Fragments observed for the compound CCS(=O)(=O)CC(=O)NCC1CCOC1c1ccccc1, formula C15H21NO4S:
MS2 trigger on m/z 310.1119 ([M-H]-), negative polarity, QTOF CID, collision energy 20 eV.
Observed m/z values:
63.9635 3 O2S-
78.9867 48 CH3O2S-
107.0175 94 C3H7O2S-
218.1181 8 C13H16NO2-
310.1123 100 C15H20NO4S-
Ion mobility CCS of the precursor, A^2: 174.7
